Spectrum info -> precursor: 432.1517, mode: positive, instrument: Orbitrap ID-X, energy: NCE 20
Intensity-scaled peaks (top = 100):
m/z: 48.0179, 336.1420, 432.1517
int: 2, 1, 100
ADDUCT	[M+H]+
FORMULA	C20H25N5O2S2
GROUPS	sulfonamide, pyridine, piperidine, thiophene
SMILES	O=S(=O)(c1cccs1)N1CCCC2(C1)Nc1cccnc1N=C2NC1CCCC1
NAME	(Chimeric precursor selection)
